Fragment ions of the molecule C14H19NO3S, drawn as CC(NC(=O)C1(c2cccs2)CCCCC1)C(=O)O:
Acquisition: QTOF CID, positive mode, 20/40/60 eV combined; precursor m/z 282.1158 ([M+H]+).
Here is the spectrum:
No.,mass/charge,int
1,79.0548,4
2,81.0722,6
3,97.0109,100
4,99.0068,2
5,123.0283,6
6,163.1494,3
7,165.0723,92
8,165.0797,18
9,201.0450,2
10,236.1149,2
